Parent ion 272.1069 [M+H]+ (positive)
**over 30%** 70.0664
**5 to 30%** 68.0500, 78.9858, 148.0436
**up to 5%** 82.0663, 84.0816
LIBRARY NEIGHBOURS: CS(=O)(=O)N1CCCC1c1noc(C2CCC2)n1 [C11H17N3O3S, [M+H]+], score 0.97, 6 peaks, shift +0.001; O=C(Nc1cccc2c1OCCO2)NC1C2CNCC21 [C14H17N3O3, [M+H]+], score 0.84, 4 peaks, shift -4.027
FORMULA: C11H17N3O3S
PRECURSOR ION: C11H18N3O3S+
FRAGMENTS: 148.0436 C5H10NO2S+, 78.9858 CH3O2S+, 70.0664 C4H8N+, 68.0500 C4H6N+
GROUPS: sulfonamide, pyrrolidine
SMILES: CC1CC1c1nc(C2CCCN2S(C)(=O)=O)no1
NAME: 3-(1-methanesulfonylpyrrolidin-2-yl)-5-(2-methylcyclopropyl)-1,2,4-oxadiazole
INSTRUMENT: Bruker timsTOF Pro 2
COLLISION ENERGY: 60 eV
CCS: 157.8
